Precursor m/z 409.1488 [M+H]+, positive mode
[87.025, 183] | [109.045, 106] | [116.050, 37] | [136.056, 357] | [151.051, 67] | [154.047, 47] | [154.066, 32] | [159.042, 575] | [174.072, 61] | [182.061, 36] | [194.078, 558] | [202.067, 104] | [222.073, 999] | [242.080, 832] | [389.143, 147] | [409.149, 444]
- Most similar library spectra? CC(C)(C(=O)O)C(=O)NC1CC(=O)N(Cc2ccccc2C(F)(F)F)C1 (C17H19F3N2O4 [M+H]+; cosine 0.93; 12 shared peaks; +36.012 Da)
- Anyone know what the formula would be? C19H19F3N4O3
- Degree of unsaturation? 11
- Canonical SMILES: CCn1nc(C(=O)NC2CC(=O)N(Cc3ccccc3C(F)(F)F)C2)ccc1=O
- MS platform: Bruker timsTOF Pro 2
- CE: stepped 20/40/60 eV
- CCS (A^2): 195.6
